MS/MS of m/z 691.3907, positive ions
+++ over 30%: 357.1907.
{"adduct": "[2M+Na]+", "neutral_mass": "334.2005", "formula": "C17H26N4O3", "rdbe": "7", "instrument": "Bruker timsTOF Pro 2", "collision_energy": "40 eV", "ccs": "271.8"}
